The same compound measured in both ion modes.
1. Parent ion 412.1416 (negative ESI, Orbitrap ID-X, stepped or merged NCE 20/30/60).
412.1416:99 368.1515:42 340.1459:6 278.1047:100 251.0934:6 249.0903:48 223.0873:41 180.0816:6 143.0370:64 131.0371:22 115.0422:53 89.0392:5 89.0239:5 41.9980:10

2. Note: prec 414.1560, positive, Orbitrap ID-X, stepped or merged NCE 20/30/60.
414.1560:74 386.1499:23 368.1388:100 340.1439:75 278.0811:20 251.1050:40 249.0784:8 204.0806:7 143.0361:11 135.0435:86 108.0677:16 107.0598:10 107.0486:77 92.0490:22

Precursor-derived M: 413.1489 from 412.1416 as [M-H]-, 413.1487 from 414.1560 as [M+H]+.
Q: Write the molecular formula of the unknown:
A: C23H19N5O3
Q: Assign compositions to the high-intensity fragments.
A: from the [M+H]+ precursor, 135.0435 C8H7O2+; 108.0677 C6H8N2+; 107.0598 C6H7N2+; 107.0486 C7H7O+; 92.0490 C6H6N+
Q: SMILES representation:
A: O=C(O)c1ccc(Cn2cc(-c3ccc(C(=O)NCc4cccnc4)cc3)nn2)cc1
